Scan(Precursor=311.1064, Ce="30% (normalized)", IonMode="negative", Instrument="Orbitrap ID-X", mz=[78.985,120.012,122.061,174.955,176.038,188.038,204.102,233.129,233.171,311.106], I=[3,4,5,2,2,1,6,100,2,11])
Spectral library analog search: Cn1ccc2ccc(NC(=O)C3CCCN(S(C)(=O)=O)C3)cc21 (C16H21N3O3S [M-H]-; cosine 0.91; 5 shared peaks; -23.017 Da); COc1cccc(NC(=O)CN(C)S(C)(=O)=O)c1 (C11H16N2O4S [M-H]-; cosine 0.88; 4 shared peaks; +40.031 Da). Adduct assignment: [M-H]-. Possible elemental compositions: C17H16F4O (-0.2 ppm), C14H20N2O4S (-2.2 ppm), C20H15F3 (+3.5 ppm), C13H18FN4O2P (-4.7 ppm); 26 CHNOPSFCl formulas within 5 ppm. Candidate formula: C14H20N2O4S. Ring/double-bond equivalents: 6. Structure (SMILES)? COc1ccccc1NC(=O)C1CCCN(S(C)(=O)=O)C1. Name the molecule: N-(2-methoxyphenyl)-1-(methylsulfonyl)piperidine-3-carboxamide.
